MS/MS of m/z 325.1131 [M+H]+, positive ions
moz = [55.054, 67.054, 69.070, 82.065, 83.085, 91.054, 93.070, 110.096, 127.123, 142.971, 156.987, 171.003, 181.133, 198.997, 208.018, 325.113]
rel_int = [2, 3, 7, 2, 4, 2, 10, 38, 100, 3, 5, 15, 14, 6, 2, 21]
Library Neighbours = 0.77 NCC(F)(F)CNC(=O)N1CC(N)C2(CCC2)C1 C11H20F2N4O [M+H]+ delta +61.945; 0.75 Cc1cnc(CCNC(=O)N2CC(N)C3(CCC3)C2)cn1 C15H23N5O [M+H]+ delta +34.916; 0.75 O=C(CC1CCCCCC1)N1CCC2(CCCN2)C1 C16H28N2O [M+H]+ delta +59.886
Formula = C16H21ClN2OS
Fragments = 198.997 C9H8ClOS+; 181.133 C10H17N2O+; 171.003 C8H8ClS+; 156.987 C7H6ClS+; 127.123 C7H15N2+; 110.096 C7H12N+; 93.070 C7H9+; 69.070 C5H9+
Smiles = O=C(CCSc1ccc(Cl)cc1)NN=C1CCCCCC1
Instrument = Orbitrap ID-X
Collision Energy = merged NCE 20/30/60
